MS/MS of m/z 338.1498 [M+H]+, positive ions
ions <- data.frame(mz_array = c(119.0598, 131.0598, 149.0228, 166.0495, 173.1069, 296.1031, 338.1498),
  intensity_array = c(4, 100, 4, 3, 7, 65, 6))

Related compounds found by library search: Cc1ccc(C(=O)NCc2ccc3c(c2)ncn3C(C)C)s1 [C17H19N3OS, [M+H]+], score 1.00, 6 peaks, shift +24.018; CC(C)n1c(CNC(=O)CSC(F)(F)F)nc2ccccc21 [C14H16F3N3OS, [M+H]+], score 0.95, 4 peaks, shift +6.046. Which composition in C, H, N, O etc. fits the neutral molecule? C19H19N3O3. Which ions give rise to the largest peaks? 296.1031 C16H14N3O3+, 173.1069 C11H13N2+, 131.0598 C8H7N2+. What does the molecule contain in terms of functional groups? amide; benzene ring; imidazole. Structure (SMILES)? CC(C)n1cnc2cc(CNC(=O)c3ccc4c(c3)OCO4)ccc21. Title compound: N-{[1-(PROPAN-2-YL)-1H-1,3-BENZODIAZOL-5-YL]METHYL}-2H-1,3-BENZODIOXOLE-5-CARBOXAMIDE. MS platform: Orbitrap ID-X. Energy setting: NCE 45%.
